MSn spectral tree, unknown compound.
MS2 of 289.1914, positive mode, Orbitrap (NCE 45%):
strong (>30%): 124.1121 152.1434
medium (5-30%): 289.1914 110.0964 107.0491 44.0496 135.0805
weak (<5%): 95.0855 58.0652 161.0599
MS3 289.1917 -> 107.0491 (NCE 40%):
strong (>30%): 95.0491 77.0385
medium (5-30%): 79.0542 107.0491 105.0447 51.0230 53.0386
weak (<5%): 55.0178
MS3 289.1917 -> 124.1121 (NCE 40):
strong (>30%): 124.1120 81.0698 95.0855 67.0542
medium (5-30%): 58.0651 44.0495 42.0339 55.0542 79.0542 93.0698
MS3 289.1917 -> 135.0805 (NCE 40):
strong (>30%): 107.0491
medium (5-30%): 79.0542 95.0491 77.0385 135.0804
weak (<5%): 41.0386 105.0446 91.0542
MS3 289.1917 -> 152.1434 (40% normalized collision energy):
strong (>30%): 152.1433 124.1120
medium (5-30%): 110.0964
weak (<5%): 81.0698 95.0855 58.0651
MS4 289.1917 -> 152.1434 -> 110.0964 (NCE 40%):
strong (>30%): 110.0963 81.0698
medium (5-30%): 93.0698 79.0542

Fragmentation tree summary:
C17H25N2O2+ -(C10H18N2O)-> C7H7O+
C17H25N2O2+ -(C9H11NO2)-> C8H14N+
C17H25N2O2+ -(C8H14N2O)-> C9H11O+
C17H25N2O2+ -(C7H7NO2)-> C10H18N+ -(C3H6)-> C7H12N+
Adduct: [M+H]+
Formula: C17H24N2O2
Smiles: NC(=O)c1ccc(OCCCN2CC3CCCC3C2)cc1
